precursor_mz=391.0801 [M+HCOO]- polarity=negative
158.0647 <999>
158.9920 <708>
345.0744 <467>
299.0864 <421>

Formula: C14H19FN2O3S2
Neutral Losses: CH2O2 (formic acid from the adduct) to 345.0744
Smiles: CC(C)(C)NC(=O)C1CSCN1S(=O)(=O)c1cccc(F)c1
Instrument: Bruker timsTOF Pro 2
Collision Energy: 20 eV
Ccs: 181.0
